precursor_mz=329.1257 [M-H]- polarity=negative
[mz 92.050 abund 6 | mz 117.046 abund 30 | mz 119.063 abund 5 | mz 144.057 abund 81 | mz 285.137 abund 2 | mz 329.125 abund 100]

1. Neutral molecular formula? C16H18N4O4
2. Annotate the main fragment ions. 144.057 C8H6N3-; 92.050 C6H6N-
3. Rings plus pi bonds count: 10
4. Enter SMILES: O=C(NC(C(=O)O)C1CCCOC1)c1ncn(-c2ccccc2)n1
5. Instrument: Bruker timsTOF Pro 2
6. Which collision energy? stepped 20/40/60 eV
7. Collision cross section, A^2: 190.4
